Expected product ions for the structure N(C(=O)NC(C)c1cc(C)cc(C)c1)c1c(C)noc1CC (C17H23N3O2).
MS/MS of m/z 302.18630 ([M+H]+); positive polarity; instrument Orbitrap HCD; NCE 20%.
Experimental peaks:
INTENSE (30-100%): 133.10113 [C10H13+] 86.05996
MODERATE (5-30%): 170.09242 [C7H12N3O2+] 127.08649 [C6H11N2O+] 110.06000 [C6H8NO+]
